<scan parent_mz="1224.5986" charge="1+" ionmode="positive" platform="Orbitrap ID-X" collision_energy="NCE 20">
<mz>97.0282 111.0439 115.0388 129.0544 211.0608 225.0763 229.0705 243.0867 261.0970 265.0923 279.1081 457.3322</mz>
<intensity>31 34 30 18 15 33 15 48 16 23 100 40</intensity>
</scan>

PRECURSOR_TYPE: [M+NH4]+
Composition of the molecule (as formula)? C57H90O27
Output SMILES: CC1OC(OC2C(OC(=O)C34CCC(C)(C)CC3C3=CCC5C6(C)CC(O)C(OC7OC(CO)C(O)C(O)C7OC7OCC(O)C(O)C7O)C(C)(C(=O)O)C6CCC5(C)C3(C)CC4)OCC(O)C2O)C(O)C(O)C1OC1OCC(O)C(O)C1O
